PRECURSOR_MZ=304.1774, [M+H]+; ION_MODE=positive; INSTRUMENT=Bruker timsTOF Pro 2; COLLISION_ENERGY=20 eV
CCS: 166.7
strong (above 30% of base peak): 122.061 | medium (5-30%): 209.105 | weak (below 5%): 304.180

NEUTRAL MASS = 303.1695
CANDIDATE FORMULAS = C15H21N5O2 (+2.0 ppm), C15H29NOS2 (+3.5 ppm), C10H22ClN9 (+4.8 ppm), C14H25NO6 (+6.4 ppm), C10H19F2N9 (-10.0 ppm); 14 CHNOPSFCl formulas within 10 ppm
FORMULA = C15H21N5O2
FRAGMENTS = 209.105 C9H13N4O2+; 122.061 C7H8NO+
SMILES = Cc1ccn(C)c1C(=O)N1CCCC(O)(Cn2ccnn2)C1
